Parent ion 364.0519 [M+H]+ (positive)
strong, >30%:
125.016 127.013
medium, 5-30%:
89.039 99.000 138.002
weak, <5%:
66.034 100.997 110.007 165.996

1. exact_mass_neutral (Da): 363.0444
2. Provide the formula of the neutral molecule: C16H14ClN3O3S
3. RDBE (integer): 11
4. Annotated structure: c1(CNC(=O)c2cc3c(=O)n(C)c(=O)n(C)c3s2)ccccc1Cl
5. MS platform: Bruker timsTOF Pro 2
6. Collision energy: 60 eV
7. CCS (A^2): 183.8
